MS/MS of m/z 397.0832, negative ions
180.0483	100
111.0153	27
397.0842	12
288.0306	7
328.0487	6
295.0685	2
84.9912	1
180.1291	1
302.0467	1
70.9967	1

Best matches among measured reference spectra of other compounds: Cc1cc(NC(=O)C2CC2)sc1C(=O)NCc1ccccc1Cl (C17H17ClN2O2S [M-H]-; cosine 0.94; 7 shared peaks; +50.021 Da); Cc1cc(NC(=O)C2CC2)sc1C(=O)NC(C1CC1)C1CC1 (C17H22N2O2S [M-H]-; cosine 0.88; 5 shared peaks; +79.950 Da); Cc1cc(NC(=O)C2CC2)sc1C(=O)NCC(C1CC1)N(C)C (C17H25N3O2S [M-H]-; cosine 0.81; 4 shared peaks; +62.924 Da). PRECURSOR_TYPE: [M-H]-. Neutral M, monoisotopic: 398.0912. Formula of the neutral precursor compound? C18H17F3N2O3S. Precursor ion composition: C18H16F3N2O3S-. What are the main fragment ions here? 111.0153 C5H5NS-. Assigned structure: Cc1cc(NC(=O)C2CC2)sc1C(=O)NCc1ccc(OC(F)(F)F)cc1. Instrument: Bruker timsTOF Pro 2. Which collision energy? 40 eV. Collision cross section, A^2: 200.3.
